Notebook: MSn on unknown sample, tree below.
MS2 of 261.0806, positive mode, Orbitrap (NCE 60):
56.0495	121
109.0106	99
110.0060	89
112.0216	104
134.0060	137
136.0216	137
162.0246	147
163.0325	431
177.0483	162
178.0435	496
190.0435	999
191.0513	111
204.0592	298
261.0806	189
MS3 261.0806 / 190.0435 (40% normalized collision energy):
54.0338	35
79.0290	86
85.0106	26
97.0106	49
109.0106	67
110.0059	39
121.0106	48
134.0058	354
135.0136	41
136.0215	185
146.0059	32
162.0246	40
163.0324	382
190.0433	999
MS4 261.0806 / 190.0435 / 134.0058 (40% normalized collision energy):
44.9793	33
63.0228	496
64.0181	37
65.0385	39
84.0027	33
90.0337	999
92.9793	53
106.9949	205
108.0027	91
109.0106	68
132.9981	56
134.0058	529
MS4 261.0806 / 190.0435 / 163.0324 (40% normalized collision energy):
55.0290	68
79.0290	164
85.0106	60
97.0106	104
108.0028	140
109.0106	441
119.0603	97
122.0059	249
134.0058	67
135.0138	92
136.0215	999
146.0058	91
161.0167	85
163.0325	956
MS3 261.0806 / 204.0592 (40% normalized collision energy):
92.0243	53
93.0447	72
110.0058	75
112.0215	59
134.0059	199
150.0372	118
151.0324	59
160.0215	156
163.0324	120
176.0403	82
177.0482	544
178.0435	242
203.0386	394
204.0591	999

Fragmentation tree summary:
C12H13N4OS+, minus C3H5NO gives C9H8N3S+, minus C2H4N2 gives C7H4NS+
C12H13N4OS+, minus C3H5NO gives C9H8N3S+, minus CHN gives C8H7N2S+
C12H13N4OS+, minus C2H3NO gives C10H10N3S+
{"adduct": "[M+H]+", "formula": "C12H12N4OS", "name": "4-[6-(thiophen-2-yl)pyrimidin-4-yl]piperazin-2-one", "smiles": "O=C1CN(c2cc(-c3cccs3)ncn2)CCN1"}
